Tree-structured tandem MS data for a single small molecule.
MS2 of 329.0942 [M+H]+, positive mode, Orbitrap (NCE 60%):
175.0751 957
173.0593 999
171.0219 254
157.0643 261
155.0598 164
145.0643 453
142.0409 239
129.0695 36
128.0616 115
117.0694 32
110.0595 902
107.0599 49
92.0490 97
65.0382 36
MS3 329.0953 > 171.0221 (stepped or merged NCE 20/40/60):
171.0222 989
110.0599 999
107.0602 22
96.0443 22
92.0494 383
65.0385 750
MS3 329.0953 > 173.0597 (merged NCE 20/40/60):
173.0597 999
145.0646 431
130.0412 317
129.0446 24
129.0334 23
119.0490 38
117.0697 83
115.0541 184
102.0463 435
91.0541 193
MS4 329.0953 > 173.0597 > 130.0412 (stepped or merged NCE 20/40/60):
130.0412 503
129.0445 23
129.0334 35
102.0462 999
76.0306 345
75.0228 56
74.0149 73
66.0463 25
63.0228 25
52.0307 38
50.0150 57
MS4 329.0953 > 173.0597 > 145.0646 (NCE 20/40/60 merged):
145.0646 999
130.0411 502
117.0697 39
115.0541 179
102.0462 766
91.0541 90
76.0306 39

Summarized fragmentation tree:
C17H17N2O3S+ -(C11H10O)-> C6H7N2O2S+
formula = C17H16N2O3S
smiles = COc1ccc(S(=O)(=O)NCc2ccccn2)c2ccccc12
